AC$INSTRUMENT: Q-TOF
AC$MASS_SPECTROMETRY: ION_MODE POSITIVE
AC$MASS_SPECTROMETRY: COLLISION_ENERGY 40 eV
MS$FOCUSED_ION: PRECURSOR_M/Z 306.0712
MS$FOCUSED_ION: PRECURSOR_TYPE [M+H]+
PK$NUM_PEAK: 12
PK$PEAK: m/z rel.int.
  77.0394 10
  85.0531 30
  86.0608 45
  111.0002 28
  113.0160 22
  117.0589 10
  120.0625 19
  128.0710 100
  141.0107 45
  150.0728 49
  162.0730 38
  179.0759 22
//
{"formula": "C13H14ClF2NO3", "smiles": "c1cc(Cl)ccc1OCC(=O)N1CCC(O)(C(F)F)C1"}
